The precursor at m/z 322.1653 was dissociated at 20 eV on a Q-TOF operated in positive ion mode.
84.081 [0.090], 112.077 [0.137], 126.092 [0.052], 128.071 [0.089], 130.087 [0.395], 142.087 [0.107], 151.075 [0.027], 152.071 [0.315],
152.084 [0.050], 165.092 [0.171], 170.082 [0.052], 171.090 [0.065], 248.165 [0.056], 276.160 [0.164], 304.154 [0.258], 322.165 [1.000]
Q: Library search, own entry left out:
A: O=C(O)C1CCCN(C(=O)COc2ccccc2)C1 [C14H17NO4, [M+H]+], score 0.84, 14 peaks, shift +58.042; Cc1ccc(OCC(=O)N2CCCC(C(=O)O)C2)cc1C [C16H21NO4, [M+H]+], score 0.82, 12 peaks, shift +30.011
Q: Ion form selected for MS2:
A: [M+H]+
Q: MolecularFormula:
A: C17H23NO5
Q: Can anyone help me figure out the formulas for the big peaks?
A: 304.154 C17H22NO4+, 276.160 C16H22NO3+, 165.092 C10H13O2+, 152.071 C8H10NO2+, 142.087 C7H12NO2+, 130.087 C6H12NO2+, 112.077 C6H10NO+, 84.081 C5H10N+
Q: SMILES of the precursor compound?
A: CCCOc1ccc(OCC(=O)N2CCCC(C(=O)O)C2)cc1
